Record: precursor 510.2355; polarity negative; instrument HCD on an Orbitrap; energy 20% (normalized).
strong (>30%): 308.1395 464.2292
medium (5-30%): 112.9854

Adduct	[M+HCOO]-
Formula	C25H31N5O4
Smiles	O=C(NCCN1CCOCC1)Nc1ccc(C(=O)C=Cc2cccc(N3CCOCC3)n2)cc1
